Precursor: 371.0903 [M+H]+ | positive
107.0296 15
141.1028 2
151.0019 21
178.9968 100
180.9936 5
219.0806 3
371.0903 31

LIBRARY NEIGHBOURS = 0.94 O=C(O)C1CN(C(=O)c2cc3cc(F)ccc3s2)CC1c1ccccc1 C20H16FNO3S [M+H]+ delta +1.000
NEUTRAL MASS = 370.0821
FORMULA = C16H19FN2O3S2
SMILES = CS(=O)(=O)NCC1CCCN(C(=O)c2cc3cc(F)ccc3s2)C1
INSTRUMENT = Bruker timsTOF Pro 2
COLLISION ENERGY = 20/40/60 eV combined
CCS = 182.6
